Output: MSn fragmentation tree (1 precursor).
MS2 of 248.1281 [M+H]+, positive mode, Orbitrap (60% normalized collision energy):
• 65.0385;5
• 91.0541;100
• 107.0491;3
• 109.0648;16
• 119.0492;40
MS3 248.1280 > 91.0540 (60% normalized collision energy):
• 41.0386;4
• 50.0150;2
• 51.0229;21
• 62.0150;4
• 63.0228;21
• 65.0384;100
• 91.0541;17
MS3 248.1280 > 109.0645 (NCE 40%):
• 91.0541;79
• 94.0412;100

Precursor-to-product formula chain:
C14H18NO3+ -(C7H11NO3)-> C7H7+
1. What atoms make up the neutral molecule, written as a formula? C14H17NO3
2. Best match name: 1-(2-METHYLBENZOYL)PIPERIDINE-2-CARBOXYLIC ACID
3. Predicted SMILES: N1(C(=O)c2ccccc2C)CCCCC1C(=O)O
